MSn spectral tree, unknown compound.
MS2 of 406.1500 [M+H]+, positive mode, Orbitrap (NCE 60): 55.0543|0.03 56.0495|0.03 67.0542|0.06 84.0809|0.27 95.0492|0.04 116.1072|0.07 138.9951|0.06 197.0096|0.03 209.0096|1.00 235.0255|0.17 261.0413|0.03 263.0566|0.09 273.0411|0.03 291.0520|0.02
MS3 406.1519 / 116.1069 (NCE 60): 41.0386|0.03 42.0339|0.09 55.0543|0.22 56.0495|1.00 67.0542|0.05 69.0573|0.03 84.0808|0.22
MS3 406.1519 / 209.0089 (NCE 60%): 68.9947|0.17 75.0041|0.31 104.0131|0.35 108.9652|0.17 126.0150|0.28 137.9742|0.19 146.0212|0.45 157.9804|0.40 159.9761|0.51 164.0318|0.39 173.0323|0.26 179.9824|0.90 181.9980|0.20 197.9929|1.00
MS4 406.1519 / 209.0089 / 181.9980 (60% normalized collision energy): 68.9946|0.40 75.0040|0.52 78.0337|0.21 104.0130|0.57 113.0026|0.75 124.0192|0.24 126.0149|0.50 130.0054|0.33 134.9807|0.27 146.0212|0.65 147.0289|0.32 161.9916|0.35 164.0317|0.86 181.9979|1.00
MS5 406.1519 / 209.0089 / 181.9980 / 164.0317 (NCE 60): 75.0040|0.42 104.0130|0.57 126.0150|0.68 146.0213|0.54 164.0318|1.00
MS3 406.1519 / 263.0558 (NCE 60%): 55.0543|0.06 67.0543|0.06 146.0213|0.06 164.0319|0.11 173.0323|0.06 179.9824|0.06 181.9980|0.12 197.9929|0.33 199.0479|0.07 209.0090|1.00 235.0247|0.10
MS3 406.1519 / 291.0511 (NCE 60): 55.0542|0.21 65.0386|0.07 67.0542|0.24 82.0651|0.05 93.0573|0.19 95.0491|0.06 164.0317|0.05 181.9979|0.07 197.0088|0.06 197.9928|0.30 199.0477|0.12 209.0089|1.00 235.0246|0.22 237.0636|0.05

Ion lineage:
C18H24ClF3N3O2+, minus C12H10ClF3N2O gives C6H14NO+
C18H24ClF3N3O2+, minus C11H19NO2 gives C7H5ClF3N2+, minus CHN gives C6H4ClF3N+
C18H24ClF3N3O2+, minus C7H13NO2 gives C11H11ClF3N2+
C18H24ClF3N3O2+, minus C6H13NO gives C12H11ClF3N2O+
{"formula": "C18H23ClF3N3O2", "smiles": "COC1CCCN(C(=O)C2CCN(c3ncc(C(F)(F)F)cc3Cl)CC2)C1"}
